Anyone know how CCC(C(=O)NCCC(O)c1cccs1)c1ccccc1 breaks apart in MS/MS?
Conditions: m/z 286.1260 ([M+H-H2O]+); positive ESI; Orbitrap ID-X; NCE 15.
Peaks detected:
Peak m/z	123.0260	148.1118	119.0853	286.1259	176.1068
abundance	1.000	0.522	0.244	0.088	0.076
label	C7H7S+	C10H14N+	C9H11+	C17H20NOS+	C11H14NO+
